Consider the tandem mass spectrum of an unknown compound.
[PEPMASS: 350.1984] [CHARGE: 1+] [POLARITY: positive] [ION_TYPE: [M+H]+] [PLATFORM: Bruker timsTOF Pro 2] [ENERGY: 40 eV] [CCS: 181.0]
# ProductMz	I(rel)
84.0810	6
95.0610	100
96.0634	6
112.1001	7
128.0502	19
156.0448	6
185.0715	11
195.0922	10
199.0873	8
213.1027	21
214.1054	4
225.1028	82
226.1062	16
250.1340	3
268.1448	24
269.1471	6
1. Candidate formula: C20H23N5O
2. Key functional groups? amide; tertiary amine; benzene ring; pyridine; imidazole
3. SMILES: Cn1ccnc1CN1CCCN(C(=O)c2ccc3ccccc3n2)CC1
